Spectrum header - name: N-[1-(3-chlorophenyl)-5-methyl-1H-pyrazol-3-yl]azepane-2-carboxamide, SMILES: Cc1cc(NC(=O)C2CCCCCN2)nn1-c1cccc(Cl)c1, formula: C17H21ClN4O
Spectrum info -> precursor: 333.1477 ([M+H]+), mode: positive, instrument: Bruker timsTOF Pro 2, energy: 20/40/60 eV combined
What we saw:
98.097 = 100%; 208.065 = 38%; 218.049 = 6%; 236.060 = 5%; 315.137 = 2%; 333.148 = 27%
Ion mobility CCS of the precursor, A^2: 181.4
